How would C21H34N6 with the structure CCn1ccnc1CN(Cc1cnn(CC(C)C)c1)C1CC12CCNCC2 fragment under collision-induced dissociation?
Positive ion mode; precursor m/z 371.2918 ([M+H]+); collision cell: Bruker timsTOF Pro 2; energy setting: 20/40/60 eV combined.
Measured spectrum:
{81.0451, 76}(C4H5N2+) {109.0763, 20}(C6H9N2+) {137.1078, 100}(C8H13N2+) {233.1757, 4}(C13H21N4+) {245.1764, 7}(C14H21N4+) {246.1970, 7}(C15H24N3+) {247.1946, 4}(C14H23N4+) {371.2926, 78}(C21H35N6+)
Ion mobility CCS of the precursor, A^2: 194.1
